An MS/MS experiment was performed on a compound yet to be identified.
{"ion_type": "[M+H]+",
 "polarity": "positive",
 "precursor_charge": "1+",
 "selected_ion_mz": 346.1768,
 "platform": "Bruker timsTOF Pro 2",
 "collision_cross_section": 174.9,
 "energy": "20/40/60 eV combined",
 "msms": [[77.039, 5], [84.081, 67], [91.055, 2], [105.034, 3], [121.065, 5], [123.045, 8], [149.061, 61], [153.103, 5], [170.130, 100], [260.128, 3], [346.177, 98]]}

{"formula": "C18H23N3O4", "smiles": "O=C(Cc1ccc2c(c1)OCCO2)N1CCCC(N2CCNC2=O)C1", "name": "1-{1-[2-(2,3-dihydro-1,4-benzodioxin-6-yl)acetyl]piperidin-3-yl}imidazolidin-2-one"}
